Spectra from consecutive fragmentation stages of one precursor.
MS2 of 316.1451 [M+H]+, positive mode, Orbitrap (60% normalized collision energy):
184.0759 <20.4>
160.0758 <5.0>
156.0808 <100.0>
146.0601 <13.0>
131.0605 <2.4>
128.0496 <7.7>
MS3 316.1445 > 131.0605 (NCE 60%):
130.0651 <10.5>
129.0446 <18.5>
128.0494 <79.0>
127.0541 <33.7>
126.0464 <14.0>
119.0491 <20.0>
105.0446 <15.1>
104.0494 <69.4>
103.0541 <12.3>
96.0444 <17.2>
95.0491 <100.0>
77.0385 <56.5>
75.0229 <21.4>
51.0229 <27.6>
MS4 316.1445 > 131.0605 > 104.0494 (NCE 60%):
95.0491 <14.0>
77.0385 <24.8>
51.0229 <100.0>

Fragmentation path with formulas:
C20H18N3O+ -(C12H11NO)-> C8H7N2+ -(CHN)-> C7H6N+
Formula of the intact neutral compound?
C20H17N3O
Structure, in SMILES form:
O=C(CCc1ccc2ccccc2n1)Nc1cccc2cc[nH]c12
